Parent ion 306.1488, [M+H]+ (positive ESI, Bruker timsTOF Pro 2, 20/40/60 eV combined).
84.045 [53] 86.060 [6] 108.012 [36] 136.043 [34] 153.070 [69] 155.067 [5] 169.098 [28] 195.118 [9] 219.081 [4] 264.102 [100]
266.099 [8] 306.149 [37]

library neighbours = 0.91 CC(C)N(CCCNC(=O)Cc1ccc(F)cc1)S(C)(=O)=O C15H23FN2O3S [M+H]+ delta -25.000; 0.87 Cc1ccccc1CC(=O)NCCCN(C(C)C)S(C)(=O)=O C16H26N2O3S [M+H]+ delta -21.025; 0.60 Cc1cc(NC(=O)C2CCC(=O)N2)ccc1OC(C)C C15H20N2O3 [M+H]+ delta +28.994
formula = C12H23N3O4S
fragments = 264.102 C9H18N3O4S+; 219.081 C8H15N2O3S+; 195.118 C7H19N2O2S+; 169.098 C8H13N2O2+; 136.043 C4H10NO2S+; 108.012 C2H6NO2S+; 86.060 C4H8NO+; 84.045 C4H6NO+
neutral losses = C3H6 (propene) to 264.102
name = 5-oxo-N-{3-[N-(propan-2-yl)methanesulfonamido]propyl}pyrrolidine-2-carboxamide
smiles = CS(=O)(=O)N(CCCNC(=O)C1CCC(=O)N1)C(C)C
